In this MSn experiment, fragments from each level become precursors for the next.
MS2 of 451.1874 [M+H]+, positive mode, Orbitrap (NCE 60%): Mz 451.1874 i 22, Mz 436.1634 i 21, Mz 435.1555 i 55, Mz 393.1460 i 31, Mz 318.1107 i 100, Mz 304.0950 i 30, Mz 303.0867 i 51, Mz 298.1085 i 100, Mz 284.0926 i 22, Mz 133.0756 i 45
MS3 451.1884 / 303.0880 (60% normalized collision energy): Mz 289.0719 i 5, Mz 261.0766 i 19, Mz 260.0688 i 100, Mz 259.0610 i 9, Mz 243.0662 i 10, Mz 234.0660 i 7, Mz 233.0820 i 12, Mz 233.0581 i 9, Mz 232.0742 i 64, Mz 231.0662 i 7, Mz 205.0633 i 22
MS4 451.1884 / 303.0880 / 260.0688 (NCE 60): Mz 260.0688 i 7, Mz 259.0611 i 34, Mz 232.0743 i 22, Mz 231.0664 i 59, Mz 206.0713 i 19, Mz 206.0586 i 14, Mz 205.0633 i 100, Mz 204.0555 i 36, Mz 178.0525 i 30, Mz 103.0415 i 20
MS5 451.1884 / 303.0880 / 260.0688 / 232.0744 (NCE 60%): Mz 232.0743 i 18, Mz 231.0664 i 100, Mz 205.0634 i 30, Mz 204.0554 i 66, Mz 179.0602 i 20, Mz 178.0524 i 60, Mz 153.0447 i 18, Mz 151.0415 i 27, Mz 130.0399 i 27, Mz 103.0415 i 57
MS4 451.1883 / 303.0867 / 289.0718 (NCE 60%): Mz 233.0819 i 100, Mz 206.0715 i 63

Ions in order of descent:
C26H23N6O2+, minus C9H12N2 gives C17H11N4O2+, minus CH2 gives C16H9N4O2+
{"formula": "C26H22N6O2", "name": "1-(3,5-dimethoxyphenyl)-3-(1-methyl-1H-benzimidazol-2-yl)-1H-pyrrolo[2,3-b]quinoxalin-2-amine", "smiles": "COc1cc(OC)cc(-n2c(N)c(-c3nc4ccccc4n3C)c3nc4ccccc4nc32)c1"}
